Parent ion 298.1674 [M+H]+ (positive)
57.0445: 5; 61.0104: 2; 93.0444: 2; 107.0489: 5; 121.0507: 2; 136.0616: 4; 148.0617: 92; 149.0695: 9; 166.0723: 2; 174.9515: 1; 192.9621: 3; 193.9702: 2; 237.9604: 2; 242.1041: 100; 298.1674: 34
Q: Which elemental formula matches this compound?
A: C16H19N5O
Q: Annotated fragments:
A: 242.1041 C12H12N5O+; 149.0695 C6H7N5+; 148.0617 C6H6N5+
Q: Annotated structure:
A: CC(C)(C)n1nc(Cc2ccccc2O)c2c(N)ncnc21
Q: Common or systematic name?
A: 2OH-BNPP1
Q: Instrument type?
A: Orbitrap ID-X
Q: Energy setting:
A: merged NCE 20/30/60
